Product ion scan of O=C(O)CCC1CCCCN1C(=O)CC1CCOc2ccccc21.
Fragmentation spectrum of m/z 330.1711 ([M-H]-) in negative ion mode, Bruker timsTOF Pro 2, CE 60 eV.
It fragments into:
mass/charge | RelativeIntensity | Ion
110.098 | 85 | C7H12N-
117.035 | 51 | C8H5O-
119.048 | 24 | 
132.057 | 25 | C9H8O-
138.090 | 24 | 
147.081 | 55 | C10H11O-
149.041 | 6 | 
156.104 | 100 | C8H14NO2-
